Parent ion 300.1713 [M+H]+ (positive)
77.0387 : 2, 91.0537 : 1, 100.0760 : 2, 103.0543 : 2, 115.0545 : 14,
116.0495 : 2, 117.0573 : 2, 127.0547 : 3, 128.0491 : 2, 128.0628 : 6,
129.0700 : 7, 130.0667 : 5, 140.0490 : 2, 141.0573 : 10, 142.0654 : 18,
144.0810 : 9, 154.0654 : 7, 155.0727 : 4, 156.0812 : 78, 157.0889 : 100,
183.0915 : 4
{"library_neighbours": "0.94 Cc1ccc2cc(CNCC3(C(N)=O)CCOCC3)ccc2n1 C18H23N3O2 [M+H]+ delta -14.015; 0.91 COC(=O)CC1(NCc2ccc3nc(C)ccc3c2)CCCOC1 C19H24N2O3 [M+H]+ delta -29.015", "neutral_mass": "299.1634", "candidate_formulas": "C11H27Cl2N5 (-1.1 ppm), C17H21N3O2 (+2.2 ppm), C13H27ClFNO3 (-7.8 ppm), C11H26ClN3O4 (+9.5 ppm); 22 CHNOPSFCl formulas within 10 ppm", "formula": "C17H21N3O2", "fragments": "157.0889 C11H11N+; 156.0812 C11H10N+; 144.0810 C10H10N+; 142.0654 C10H8N+; 141.0573 C10H7N+", "groups": "amide, tertiary amine, benzene ring, pyridine, morpholine", "smiles": "Cc1ccc2cc(CN3CCOC(C)C3C(N)=O)ccc2n1", "instrument": "Bruker timsTOF Pro 2", "collision_energy": "60 eV", "ccs": "173.7"}
